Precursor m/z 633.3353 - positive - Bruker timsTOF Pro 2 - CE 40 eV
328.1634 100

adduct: [2M+Na]+
formula: C16H23N3O3
precursor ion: C32H46N6NaO6+
fragments: 328.1634 C16H23N3NaO3+
